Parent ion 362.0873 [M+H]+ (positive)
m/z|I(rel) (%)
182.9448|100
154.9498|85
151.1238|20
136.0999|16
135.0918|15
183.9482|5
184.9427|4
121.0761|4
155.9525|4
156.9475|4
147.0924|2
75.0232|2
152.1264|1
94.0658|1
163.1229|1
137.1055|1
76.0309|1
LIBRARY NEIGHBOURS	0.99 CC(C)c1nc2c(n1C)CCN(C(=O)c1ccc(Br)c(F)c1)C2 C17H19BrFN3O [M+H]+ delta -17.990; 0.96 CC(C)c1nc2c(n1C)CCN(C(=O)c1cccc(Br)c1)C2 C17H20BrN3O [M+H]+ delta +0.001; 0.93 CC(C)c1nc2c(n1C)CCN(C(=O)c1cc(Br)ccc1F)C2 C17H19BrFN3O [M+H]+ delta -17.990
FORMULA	C17H20BrN3O
GROUPS	amide; benzene ring; imidazole; aryl bromide
SMILES	CC(C)c1nc2c(n1C)CCN(C(=O)c1ccc(Br)cc1)C2
INSTRUMENT	Bruker timsTOF Pro 2
COLLISION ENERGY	60 eV
CCS	185.1
